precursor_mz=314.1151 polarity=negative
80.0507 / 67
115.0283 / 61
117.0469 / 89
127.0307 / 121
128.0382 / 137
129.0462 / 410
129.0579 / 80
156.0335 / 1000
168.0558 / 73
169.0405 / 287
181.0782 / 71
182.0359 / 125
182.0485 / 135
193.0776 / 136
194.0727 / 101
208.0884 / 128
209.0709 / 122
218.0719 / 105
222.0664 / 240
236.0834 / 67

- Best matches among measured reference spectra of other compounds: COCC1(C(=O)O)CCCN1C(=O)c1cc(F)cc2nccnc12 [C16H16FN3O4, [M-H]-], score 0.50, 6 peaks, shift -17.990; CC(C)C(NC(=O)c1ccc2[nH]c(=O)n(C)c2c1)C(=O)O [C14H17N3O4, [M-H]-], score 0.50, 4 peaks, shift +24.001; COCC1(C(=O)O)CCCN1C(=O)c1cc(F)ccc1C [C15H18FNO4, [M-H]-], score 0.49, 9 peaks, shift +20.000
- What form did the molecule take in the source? [M-H]-
- Neutral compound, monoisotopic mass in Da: 315.1219
- Formula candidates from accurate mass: C16H17N3O4 (+1.5 ppm), C11H17F4N3O3 (+5.6 ppm), C16H17F4NO (-7.1 ppm), C12H23ClFNO5 (-7.9 ppm); 42 CHNOPSFCl formulas within 10 ppm
- Composition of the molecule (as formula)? C16H17N3O4
- What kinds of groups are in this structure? carboxylic acid, amide, methoxy, benzene ring, pyrrolidine
- SMILES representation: COCC1(C(=O)O)CCCN1C(=O)c1cccc2nccnc12
- Name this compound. 2-(methoxymethyl)-1-(quinoxaline-5-carbonyl)pyrrolidine-2-carboxylic acid
- Instrument: Bruker timsTOF Pro 2
- Which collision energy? 60 eV
- Collision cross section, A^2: 170.7
